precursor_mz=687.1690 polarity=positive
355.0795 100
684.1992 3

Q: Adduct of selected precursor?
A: [2M+Na]+
Q: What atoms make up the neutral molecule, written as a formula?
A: C13H12F4N4O2
Q: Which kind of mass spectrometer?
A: Bruker timsTOF Pro 2
Q: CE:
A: 20 eV
Q: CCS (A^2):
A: 240.9
